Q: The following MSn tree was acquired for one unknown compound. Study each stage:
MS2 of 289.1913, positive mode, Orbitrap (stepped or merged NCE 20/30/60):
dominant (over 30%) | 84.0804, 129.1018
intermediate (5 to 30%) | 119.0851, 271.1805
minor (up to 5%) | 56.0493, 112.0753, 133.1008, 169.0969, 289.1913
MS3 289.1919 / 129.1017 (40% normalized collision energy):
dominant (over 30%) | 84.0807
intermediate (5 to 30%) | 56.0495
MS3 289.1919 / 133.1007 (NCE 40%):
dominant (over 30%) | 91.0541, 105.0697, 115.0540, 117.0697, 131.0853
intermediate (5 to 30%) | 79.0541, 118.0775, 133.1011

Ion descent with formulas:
C17H25N2O2+, minus C11H12O gives C6H13N2O+
C17H25N2O2+, minus C7H12N2O2 gives C10H13+
Question: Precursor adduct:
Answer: [M+H]+
Question: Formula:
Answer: C17H24N2O2
Question: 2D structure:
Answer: C1CCCC(NC(=O)CCc2ccc(C)cc2C)C(=O)N1
Question: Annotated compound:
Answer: 3-(2,4-dimethylphenyl)-N-(2-oxoazepan-3-yl)propanamide
